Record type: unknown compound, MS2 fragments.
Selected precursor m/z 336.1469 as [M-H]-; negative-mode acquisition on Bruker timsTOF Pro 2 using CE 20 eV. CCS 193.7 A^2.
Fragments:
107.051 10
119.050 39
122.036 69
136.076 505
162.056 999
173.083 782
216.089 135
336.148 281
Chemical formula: C18H19N5O2
SMILES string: Cc1cc(NC(=O)NCCc2cccc(O)c2)n(-c2ccccn2)n1
